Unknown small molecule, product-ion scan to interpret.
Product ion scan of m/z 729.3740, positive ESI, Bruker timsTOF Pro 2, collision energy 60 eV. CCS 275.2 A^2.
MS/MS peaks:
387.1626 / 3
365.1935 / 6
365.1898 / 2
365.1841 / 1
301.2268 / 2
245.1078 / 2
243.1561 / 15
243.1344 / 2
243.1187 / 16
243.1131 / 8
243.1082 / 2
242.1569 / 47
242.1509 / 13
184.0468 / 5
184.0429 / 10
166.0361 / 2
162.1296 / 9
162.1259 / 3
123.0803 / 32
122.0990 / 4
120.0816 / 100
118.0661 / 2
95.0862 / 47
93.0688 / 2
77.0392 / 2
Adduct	[2M+H]+
Neutral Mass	364.1821
Precursor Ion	C38H57N4O6S2+
Formula	C19H28N2O3S
Rdbe	7
Smiles	CC(C)NS(=O)(=O)Cc1ccccc1CNC(=O)C1CC2CCC1C2
